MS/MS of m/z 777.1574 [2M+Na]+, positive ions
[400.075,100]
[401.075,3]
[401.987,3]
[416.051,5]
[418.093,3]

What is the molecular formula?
C19H20ClNO3S
In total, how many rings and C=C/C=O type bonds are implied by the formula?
10
Instrument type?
Bruker timsTOF Pro 2
CE:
20 eV
Collision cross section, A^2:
251.7
